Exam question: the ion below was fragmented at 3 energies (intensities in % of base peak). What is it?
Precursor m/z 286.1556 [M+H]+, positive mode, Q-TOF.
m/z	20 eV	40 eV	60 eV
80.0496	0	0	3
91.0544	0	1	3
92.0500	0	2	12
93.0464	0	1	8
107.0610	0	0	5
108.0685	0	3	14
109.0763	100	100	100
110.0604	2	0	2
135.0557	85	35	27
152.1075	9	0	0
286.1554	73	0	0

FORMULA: C16H19N3O2
SMILES: Cc1cnccc1NC(=O)NCC(O)Cc1ccccc1
